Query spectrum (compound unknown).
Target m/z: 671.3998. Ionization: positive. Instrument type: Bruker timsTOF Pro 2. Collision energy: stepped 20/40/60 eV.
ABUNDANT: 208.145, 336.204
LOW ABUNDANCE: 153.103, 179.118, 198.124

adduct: [2M+H]+
formula: C16H25N5O3
groups: amide, lactam, tertiary amine, piperidine, piperazine
smiles: CCc1nnc(C2CCCN(CC(=O)N3CCNC(=O)C3)C2C)o1
name: 4-{2-[(2S,3S)-3-(5-ethyl-1,3,4-oxadiazol-2-yl)-2-methylpiperidin-1-yl]acetyl}piperazin-2-one
